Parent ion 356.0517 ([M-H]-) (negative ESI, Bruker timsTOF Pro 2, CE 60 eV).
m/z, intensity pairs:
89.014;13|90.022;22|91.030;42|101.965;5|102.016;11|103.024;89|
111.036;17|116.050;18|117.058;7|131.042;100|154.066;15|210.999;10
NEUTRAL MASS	357.0595
PRECURSOR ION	C14H12F2N3O4S-
FRAGMENTS	131.042 C5H5F2N2-; 117.058 C8H7N-; 116.050 C8H6N-; 111.036 C5H4FN2-; 91.030 C5H3N2-; 90.022 C5H2N2-; 89.014 C5HN2-
FORMULA	C14H13F2N3O4S
RDBE	9
GROUPS	carboxylic acid, aniline nitrogen, sulfonamide, benzene ring, pyrazole
SMILES	O=C(O)c1cccc2c1N(S(=O)(=O)c1cnn(CC(F)F)c1)CC2
